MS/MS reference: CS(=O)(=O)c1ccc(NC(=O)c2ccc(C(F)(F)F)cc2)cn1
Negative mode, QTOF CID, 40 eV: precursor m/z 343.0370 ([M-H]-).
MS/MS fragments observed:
abundant, > 30 %: 264.052
less abundant, 5–30 %: 343.038, 263.045, 145.027, 221.045, 118.018
low abundance, ≤ 5 %: 197.002, 235.048, 91.030
